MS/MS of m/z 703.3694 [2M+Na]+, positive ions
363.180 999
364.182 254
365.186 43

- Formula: C19H24N4O2
- Major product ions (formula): 363.180 C19H24N4NaO2+
- Instrument: Bruker timsTOF Pro 2
- Energy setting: 40 eV
- CCS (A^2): 258.9
